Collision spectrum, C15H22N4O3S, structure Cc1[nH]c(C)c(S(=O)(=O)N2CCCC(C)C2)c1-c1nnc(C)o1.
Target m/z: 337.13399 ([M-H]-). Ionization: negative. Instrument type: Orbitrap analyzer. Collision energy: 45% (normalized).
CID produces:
big peaks [30-100%]: 280.11264. mid-size peaks [5-30%]: 134.04875, 182.01582.
